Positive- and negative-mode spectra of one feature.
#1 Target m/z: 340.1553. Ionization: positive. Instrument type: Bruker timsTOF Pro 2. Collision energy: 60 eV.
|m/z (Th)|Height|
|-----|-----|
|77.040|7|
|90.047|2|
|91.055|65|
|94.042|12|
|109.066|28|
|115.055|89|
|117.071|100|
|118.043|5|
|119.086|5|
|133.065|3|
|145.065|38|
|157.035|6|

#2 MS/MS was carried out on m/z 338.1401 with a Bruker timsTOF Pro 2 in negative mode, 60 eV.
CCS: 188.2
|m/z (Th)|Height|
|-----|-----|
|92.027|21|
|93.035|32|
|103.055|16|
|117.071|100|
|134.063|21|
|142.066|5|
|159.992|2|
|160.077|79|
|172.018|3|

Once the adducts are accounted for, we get 339.1480 from 340.1553 as [M+H]+; 339.1474 from 338.1401 as [M-H]-.
1. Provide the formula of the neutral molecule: C20H21NO4
2. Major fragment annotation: from the [M-H]- precursor, 160.077 C10H10NO-; 117.071 C9H9-; 103.055 C8H7-; 93.035 C6H5O-; 92.027 C6H4O-
3. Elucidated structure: COc1cccc(C(CC(=O)O)NC(=O)c2cccc3c2CCC3)c1
